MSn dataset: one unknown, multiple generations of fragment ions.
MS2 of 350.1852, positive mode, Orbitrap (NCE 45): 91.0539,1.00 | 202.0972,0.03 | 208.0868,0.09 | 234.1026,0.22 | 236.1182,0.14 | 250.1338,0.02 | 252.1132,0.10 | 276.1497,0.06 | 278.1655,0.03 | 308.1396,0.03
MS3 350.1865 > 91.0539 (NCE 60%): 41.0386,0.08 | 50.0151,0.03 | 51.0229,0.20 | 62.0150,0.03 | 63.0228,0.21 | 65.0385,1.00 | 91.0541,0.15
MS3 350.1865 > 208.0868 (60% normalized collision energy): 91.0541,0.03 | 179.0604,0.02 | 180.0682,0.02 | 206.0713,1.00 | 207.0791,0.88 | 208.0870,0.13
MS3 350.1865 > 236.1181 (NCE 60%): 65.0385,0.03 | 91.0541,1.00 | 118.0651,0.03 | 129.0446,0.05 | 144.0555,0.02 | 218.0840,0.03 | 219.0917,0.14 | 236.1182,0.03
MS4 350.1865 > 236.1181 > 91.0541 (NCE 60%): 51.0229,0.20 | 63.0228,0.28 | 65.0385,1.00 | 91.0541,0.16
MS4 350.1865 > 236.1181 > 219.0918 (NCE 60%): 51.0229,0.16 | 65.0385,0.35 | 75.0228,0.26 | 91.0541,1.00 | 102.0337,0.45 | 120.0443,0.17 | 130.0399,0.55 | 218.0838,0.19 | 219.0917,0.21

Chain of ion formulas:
C21H24N3O2+ -(C14H17N3O2)-> C7H7+
C21H24N3O2+ -(C8H14O2)-> C13H10N3+
C21H24N3O2+ -(C6H10O2)-> C15H14N3+ -(C8H7N3)-> C7H7+
C21H24N3O2+ -(C6H10O2)-> C15H14N3+ -(H3N)-> C15H11N2+
adduct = [M+H]+
formula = C21H23N3O2
smiles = CCOC(=O)c1nc(N(Cc2ccccc2)C(C)C)c2ccccc2n1
